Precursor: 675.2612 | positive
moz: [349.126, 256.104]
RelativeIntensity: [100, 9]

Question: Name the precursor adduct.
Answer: [2M+Na]+
Question: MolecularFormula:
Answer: C15H17F3N4O
Question: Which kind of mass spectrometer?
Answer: Bruker timsTOF Pro 2
Question: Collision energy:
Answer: 40 eV
Question: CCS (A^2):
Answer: 235.4
